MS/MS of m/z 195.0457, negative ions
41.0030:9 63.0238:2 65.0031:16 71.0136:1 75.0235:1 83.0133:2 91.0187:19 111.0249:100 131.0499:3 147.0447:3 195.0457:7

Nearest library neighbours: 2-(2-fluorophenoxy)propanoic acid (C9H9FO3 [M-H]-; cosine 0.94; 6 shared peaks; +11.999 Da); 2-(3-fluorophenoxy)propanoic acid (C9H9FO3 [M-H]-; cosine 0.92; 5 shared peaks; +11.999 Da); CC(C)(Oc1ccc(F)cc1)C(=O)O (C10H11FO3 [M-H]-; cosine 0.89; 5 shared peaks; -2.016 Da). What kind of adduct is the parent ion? [M-H]-. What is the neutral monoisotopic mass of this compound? 196.0536. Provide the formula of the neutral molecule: C10H9FO3. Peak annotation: 147.0447 C9H7O2-, 111.0249 C6H4FO-, 91.0187 C6H3O-, 65.0031 C4HO-, 41.0030 C2HO-. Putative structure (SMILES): O=C(O)C1(Oc2ccccc2F)CC1. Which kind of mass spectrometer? Orbitrap ID-X, MSn scans merged into one pseudo-MS2. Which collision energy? stepped or merged NCE 15/20/40/60.
